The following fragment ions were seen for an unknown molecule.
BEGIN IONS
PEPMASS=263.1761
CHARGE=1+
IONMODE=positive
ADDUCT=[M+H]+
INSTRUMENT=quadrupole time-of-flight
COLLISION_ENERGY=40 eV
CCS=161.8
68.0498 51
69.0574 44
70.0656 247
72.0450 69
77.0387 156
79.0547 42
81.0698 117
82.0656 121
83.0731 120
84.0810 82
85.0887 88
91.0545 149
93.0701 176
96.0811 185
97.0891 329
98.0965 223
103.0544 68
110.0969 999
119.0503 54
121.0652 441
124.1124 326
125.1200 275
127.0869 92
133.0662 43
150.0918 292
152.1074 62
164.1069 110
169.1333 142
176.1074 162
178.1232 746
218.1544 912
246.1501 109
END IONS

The [M+H]+ assignment implies a neutral mass of 263.1761 - 1.0073 = 262.1688 Da.
Candidate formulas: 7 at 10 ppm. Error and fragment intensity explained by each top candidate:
C15H22N2O2 +2.7 ppm, 100%
C10H23ClN6 +5.9 ppm, 74%
C8H19FN8O +8.5 ppm, 87%
The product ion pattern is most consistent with C15H22N2O2 (mass error +2.7 ppm, RDBE 6).
Interpretation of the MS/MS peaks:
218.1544 C14H20NO+, loss of formamide (or NH3 + CO) (CH3NO)
178.1232 C11H16NO+, loss of C4H7NO
150.0918 C9H12NO+, loss of C6H11NO
124.1124 C8H14N+, loss of C7H9NO2
121.0652 C8H9O+, loss of C7H14N2O
110.0969 C7H12N+, loss of C8H11NO2
97.0891 C6H11N+, loss of C9H12NO2
These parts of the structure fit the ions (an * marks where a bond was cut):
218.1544 *C1CCC(C)N(CCOc2ccccc2)C1
150.0918 *CN(*)CCOc1ccccc1
124.1124 *CCN1CC(*)CCC1C
121.0652 *CCOc1ccccc1
Our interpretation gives 6-methyl-1-(2-phenoxyethyl)piperidine-3-carboxamide (C15H22N2O2): CC1CCC(C(N)=O)CN1CCOc1ccccc1
